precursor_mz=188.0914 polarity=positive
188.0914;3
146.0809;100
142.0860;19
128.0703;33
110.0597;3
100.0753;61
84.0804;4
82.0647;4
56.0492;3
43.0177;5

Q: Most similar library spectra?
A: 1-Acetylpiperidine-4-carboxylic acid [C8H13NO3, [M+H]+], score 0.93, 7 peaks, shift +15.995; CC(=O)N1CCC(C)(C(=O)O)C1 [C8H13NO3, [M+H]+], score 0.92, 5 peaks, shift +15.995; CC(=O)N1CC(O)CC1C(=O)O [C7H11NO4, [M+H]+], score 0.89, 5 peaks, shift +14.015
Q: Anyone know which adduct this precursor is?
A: [M+H]+
Q: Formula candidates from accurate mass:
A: C8H13NO4 (-1.8 ppm)
Q: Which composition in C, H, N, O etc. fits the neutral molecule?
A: C8H13NO4
Q: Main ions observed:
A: 146.0809 C6H12NO3+; 128.0703 C6H10NO2+; 100.0753 C5H10NO+
Q: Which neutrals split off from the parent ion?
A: C2H2O (ketene) to 146.0809
Q: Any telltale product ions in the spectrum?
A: 84.0804 = tetrahydropyridinium (piperidine type)
Q: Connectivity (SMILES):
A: CC(=O)N1CCCC(O)(C(=O)O)C1
Q: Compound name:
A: 1-acetyl-3-hydroxypiperidine-3-carboxylic acid
Q: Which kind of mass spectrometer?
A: Orbitrap ID-X
Q: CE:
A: NCE 30%
